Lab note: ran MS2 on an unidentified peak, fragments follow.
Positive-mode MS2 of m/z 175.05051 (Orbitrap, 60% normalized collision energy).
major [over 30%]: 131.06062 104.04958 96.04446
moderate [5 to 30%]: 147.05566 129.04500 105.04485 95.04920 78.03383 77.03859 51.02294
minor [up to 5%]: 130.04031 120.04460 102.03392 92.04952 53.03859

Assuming [M+H]+, subtracting the adduct gives 175.05051 - 1.0073 = 174.0432 Da for the neutral.
3 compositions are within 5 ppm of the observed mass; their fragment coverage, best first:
C9H6N2O2 +1.8 ppm, 100%
C6H7FN2O3 -4.8 ppm, 36%
C4H9F3N2S -3.6 ppm, 0%
Top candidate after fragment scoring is C9H6N2O2 at +1.8 ppm with RDBE 8.
Main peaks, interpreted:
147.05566 C8H7N2O+, loss of carbon monoxide (CO)
131.06062 C8H7N2+, loss of carbon dioxide (CO2)
129.04500 C8H5N2+, loss of formic acid (or H2O + CO) (CH2O2)
Which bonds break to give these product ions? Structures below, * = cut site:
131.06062 *c1ccc2ccncc2n1
129.04500 *c1ccc2ccncc2n1
The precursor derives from 1,7-NAPHTHYRIDINE-2-CARBOXYLIC ACID (C9H6N2O2), SMILES OC(=O)c1ccc2ccncc2n1.
